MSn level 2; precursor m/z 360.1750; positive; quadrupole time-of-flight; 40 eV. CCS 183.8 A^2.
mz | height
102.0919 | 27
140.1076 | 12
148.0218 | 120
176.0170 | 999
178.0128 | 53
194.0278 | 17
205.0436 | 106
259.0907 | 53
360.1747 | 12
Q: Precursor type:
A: [M+H]+
Q: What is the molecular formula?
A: C19H25N3O2S
Q: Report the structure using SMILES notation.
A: Cc1ccc2snc(C(=O)N3CCC(N4CCCOCC4)CC3)c2c1
Q: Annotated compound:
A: 5-methyl-3-[4-(1,4-oxazepan-4-yl)piperidine-1-carbonyl]-1,2-benzothiazole
